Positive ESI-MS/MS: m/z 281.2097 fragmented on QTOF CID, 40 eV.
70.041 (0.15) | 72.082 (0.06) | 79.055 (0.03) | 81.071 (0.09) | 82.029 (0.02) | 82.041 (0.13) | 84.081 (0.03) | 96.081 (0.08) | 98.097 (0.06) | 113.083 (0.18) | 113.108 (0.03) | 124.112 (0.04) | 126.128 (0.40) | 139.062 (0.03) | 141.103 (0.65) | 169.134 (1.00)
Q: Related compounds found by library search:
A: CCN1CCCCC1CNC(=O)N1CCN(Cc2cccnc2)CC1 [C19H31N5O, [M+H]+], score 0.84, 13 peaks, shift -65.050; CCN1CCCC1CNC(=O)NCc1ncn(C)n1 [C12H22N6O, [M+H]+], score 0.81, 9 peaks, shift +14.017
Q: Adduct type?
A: [M+H]+
Q: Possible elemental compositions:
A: C10H25FN6O2 (+0.4 ppm), C12H29ClN4O (-2.0 ppm), C13H24N6O (+4.5 ppm), C12H28N2O5 (+9.3 ppm); 11 CHNOPSFCl formulas within 10 ppm
Q: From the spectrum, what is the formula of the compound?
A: C13H24N6O
Q: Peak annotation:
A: 169.134 C9H17N2O+, 141.103 C7H13N2O+, 126.128 C8H16N+, 113.083 C4H9N4+, 70.041 C2H4N3+
Q: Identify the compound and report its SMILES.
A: CCN1CCCCC1CNC(=O)N(C)Cc1nnc[nH]1
Q: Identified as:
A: 1-[(1-ethylpiperidin-2-yl)methyl]-3-methyl-3-[(4H-1,2,4-triazol-3-yl)methyl]urea
